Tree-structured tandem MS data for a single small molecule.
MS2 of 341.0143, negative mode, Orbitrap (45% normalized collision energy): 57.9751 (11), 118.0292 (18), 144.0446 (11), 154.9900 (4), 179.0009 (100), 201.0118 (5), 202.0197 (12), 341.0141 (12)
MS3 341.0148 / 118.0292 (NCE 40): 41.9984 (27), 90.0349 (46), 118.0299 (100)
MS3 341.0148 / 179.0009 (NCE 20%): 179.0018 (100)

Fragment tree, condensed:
C17H10ClN2O2S-, minus C10H6ClNOS gives C7H4NO-
What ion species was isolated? [M-H]-. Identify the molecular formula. C17H11ClN2O2S. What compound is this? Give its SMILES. O=C(Nc1nc2c(s1)COc1ccccc1-2)c1ccccc1Cl.
